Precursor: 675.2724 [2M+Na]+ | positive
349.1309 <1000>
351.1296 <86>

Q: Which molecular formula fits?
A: C14H22N4O3S
Q: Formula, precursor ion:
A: C28H44N8NaO6S2+
Q: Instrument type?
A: Bruker timsTOF Pro 2
Q: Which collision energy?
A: 20/40/60 eV combined
Q: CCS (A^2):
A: 247.9
